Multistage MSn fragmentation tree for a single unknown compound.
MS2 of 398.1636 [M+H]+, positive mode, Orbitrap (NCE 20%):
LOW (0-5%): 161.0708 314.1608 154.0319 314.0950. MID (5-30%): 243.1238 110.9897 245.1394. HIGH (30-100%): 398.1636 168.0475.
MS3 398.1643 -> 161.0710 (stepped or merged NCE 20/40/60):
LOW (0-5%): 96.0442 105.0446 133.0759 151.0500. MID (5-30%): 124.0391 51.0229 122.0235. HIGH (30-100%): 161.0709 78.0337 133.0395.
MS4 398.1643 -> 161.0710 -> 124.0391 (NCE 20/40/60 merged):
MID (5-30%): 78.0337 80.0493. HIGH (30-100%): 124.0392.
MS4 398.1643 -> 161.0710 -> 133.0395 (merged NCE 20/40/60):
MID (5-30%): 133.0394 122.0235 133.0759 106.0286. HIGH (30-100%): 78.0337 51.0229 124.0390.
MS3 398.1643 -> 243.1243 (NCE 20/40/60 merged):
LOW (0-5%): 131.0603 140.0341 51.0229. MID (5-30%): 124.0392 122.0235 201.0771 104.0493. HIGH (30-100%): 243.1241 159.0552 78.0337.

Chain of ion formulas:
C20H24N5O2S+ -(C7H9NOS)-> C13H15N4O+
MolecularFormula: C20H23N5O2S. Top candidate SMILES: CCCc1noc(-c2cccnc2N2CCCN(C(=O)c3cccs3)CC2)n1. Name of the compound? 1-[3-(3-PROPYL-1,2,4-OXADIAZOL-5-YL)PYRIDIN-2-YL]-4-(THIOPHENE-2-CARBONYL)-1,4-DIAZEPANE.
